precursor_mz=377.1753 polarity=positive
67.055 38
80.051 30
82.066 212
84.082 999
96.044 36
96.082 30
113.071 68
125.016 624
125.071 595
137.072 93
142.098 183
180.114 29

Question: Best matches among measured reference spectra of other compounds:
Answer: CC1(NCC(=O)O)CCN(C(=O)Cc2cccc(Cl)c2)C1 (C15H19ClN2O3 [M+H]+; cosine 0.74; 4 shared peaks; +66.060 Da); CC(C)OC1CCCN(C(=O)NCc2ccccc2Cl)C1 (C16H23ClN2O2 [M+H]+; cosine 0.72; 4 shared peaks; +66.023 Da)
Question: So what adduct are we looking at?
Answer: [M+H]+
Question: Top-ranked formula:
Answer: C19H25ClN4O2
Question: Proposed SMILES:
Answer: O=C(Cc1cccc(Cl)c1)N1CCC2C(C1)NC(=O)N2C1CCNCC1
Question: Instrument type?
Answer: Bruker timsTOF Pro 2
Question: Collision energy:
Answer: 60 eV
Question: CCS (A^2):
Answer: 179.7
